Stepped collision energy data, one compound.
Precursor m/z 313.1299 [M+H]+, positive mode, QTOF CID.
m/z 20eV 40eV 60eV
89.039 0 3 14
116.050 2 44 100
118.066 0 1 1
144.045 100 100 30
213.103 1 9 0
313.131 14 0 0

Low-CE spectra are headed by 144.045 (C9H6NO+); high-CE spectra are headed by 116.050 (C8H6N+).
Q: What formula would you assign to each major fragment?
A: 144.045 C9H6NO+; 116.050 C8H6N+
Q: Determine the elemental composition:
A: C16H16N4O3
Q: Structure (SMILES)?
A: O=C(NC1COCC1Oc1cn[nH]c1)c1ccc2cc[nH]c2c1
